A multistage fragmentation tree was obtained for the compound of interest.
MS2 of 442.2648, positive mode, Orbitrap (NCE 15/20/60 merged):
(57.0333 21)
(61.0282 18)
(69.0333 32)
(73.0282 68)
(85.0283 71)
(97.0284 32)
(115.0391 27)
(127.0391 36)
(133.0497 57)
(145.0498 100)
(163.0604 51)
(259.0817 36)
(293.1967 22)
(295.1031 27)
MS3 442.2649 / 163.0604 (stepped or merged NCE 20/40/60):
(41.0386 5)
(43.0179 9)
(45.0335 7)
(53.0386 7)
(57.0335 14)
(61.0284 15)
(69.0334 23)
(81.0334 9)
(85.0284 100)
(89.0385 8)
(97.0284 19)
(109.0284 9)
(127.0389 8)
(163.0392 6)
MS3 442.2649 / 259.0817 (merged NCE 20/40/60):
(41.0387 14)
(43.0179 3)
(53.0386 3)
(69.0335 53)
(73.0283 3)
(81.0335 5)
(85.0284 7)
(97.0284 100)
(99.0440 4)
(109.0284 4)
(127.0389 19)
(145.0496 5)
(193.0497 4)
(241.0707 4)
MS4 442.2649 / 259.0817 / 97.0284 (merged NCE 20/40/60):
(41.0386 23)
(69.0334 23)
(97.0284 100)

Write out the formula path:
C19H40NO10+, minus C13H29NO5 gives C6H11O5+
C19H40NO10+, minus C8H25NO3 gives C11H15O7+, minus C6H10O5 gives C5H5O2+
{"adduct": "[M+NH4]+", "formula": "C19H36O10", "class": "Fatty Acyls / Fatty acyl glycosides", "smiles": "CCCCCCCCOC1OC(COC2OCC(O)C(O)C2O)C(O)C(O)C1O", "name": "(2R,3R,4S,5S,6R)-2-octoxy-6-[[(2S,3R,4S,5R)-3,4,5-trihydroxyoxan-2-yl]oxymethyl]oxane-3,4,5-triol", "reported_from": "Rhodiola sacra, Rhodiola quadrifida, Rhodiola crenulata"}
